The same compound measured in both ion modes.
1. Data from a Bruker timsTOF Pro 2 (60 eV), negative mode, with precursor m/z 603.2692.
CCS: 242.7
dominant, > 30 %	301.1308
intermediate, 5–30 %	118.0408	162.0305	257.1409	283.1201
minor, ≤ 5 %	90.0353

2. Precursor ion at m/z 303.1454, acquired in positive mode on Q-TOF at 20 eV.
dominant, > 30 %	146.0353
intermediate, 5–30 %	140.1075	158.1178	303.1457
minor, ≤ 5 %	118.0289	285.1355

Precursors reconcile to 302.1382 from 603.2692 as [2M-H]-; 302.1381 from 303.1454 as [M+H]+.
Write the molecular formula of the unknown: C15H18N4O3
Major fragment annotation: from the [M+H]+ precursor, 285.1355 C15H17N4O2+; 158.1178 C8H16NO2+; 146.0353 C7H4N3O+; 140.1075 C8H14NO+
SMILES: O=C(O)CCC1CCCCN1C(=O)c1ccc2[nH]nnc2c1
